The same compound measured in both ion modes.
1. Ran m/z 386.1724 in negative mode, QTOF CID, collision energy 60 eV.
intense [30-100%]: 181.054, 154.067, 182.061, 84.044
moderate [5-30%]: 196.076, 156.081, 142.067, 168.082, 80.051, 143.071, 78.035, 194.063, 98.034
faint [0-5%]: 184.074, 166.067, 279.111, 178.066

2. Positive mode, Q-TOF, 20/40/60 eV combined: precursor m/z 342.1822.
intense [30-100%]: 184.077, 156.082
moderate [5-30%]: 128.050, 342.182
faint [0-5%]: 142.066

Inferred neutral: 341.1742 from 386.1724 as [M+HCOO]-; 341.1749 from 342.1822 as [M+H]+
{"formula": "C19H23N3O3", "fragments": "from the [M+H]+ precursor, 184.077 C12H10NO+; 156.082 C11H10N+; 142.066 C10H8N+; 128.050 C9H6N+", "smiles": "NC(=O)CC1(O)CCCN(C(=O)CCc2ccc3ccccc3n2)C1"}
